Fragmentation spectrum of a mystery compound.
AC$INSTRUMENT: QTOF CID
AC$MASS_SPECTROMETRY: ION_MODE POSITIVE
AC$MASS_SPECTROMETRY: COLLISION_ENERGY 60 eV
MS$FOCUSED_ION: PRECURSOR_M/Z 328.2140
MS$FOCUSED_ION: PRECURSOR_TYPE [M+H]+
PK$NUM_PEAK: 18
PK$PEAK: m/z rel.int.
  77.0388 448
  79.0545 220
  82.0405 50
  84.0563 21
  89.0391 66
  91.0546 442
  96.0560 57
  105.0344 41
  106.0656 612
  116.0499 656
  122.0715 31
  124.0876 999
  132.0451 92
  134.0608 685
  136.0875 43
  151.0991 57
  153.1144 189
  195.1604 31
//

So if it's [M+H]+, the molecule itself is 328.2140 - 1.0073 = 327.2067 Da.
Exam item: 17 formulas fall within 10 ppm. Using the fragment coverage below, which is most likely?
C15H26FN5O2 -1.0 ppm, 86%
C18H25N5O +2.5 ppm, 100%
C16H30N3O2P -2.6 ppm, 84%
The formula C18H25N5O best accounts for the observed fragments, at +2.5 ppm and RDBE 9.
What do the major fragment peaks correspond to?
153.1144 C7H13N4+, loss of C11H13NO
134.0608 C8H8NO+, loss of C10H18N4
132.0451 C8H6NO+, loss of C10H20N4
124.0876 C6H10N3+, loss of C12H16N2O
116.0499 C8H6N+, loss of C10H20N4O
106.0656 C7H8N+, loss of C11H18N4O
91.0546 C7H7+, loss of C11H19N5O
79.0545 C6H7+, loss of C12H19N5O
77.0388 C6H5+, loss of C12H21N5O; phenyl
Fragmentation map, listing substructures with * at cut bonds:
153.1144 *N1CCCC(c2nncn2*)C1
134.0608 *C(=O)c1ccccc1NC
132.0451 *C(=O)c1ccccc1NC
124.0876 *C(*)c1nncn1C(C)C
Identified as N-methyl-2-{3-[4-(propan-2-yl)-4H-1,2,4-triazol-3-yl]piperidine-1-carbonyl}aniline (C18H25N5O); SMILES: CNc1ccccc1C(=O)N1CCCC(c2nncn2C(C)C)C1
